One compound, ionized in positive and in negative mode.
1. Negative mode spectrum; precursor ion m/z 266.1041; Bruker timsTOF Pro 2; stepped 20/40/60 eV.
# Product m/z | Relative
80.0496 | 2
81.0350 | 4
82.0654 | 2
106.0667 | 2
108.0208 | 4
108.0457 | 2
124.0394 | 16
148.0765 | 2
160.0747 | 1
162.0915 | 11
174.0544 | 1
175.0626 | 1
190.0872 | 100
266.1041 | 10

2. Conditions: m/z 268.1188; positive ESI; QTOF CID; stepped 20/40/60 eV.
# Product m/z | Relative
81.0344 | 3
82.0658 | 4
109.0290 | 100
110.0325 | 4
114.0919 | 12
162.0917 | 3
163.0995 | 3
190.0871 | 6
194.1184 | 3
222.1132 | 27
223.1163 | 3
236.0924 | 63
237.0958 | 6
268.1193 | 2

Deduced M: 267.1114 from 266.1041 as [M-H]-; 267.1115 from 268.1188 as [M+H]+.
{"formula": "C13H17NO5", "fragments": "from the [M-H]- precursor, 190.0872 C11H12NO2-, 162.0915 C10H12NO-, 124.0394 C6H6NO2-, 108.0208 C6H4O2-, 81.0350 C5H5O-", "smiles": "COCC1(C(=O)O)CCCN1C(=O)c1occc1C"}
